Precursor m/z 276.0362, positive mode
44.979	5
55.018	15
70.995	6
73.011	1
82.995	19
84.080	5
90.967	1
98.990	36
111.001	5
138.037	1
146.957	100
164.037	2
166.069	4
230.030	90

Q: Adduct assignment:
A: [M+H]+
Q: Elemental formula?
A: C10H13NO4S2
Q: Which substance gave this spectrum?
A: 1-(thiophene-2-sulfonyl)piperidine-2-carboxylic acid
Q: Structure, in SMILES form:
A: O=S(=O)(c1cccs1)N1CCCCC1C(=O)O
Q: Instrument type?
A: Orbitrap ID-X, MSn scans merged into one pseudo-MS2
Q: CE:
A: merged NCE 15/20/40/60
